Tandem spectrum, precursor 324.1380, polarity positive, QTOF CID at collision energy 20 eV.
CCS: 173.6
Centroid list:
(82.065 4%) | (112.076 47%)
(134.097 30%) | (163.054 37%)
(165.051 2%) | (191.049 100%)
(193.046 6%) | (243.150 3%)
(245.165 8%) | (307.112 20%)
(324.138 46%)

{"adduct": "[M+H]+", "formula": "C15H21N3O3S", "smiles": "C1CC(C(=O)N2c3ccccc3CC2C)CCN1S(N)(=O)=O"}
